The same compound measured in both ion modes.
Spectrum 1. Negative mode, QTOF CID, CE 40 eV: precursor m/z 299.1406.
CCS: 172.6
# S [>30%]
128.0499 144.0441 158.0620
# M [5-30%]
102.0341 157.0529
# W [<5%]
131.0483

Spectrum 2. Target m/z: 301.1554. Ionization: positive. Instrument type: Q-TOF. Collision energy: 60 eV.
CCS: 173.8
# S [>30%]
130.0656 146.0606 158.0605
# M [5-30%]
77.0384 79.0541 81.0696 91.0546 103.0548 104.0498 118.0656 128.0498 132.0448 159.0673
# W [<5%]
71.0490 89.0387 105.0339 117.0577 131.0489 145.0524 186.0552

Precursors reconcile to 300.1479 from 299.1406 as [M-H]-; 300.1481 from 301.1554 as [M+H]+.
1. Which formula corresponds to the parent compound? C17H20N2O3
2. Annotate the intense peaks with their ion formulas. from the [M+H]+ precursor, 159.0673 C10H9NO+; 158.0605 C10H8NO+; 146.0606 C9H8NO+; 130.0656 C9H8N+; 77.0384 C6H5+
3. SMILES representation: O=C(Cn1ccc(=O)c2ccccc21)NCCC1CCCO1
